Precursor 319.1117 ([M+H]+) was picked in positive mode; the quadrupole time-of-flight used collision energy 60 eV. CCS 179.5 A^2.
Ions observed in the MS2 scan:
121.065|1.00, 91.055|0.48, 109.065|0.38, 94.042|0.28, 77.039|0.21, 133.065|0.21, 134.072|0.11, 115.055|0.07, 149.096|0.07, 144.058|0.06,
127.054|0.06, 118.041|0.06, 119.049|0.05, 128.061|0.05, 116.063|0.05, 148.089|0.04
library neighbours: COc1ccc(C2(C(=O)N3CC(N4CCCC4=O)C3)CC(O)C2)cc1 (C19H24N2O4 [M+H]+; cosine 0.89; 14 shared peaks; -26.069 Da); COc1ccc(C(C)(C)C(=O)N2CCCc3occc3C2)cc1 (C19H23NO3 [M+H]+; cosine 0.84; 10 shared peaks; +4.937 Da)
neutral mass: 318.1038
formula: C16H18N2O3S
diagnostic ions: 77.039 = phenyl
groups: amide; alcohol; methoxy; benzene ring; thiazole
name: (1r,3r)-3-hydroxy-1-(4-methoxyphenyl)-N-[(1,3-thiazol-2-yl)methyl]cyclobutane-1-carboxamide
smiles: COc1ccc(C2(C(=O)NCc3nccs3)CC(O)C2)cc1
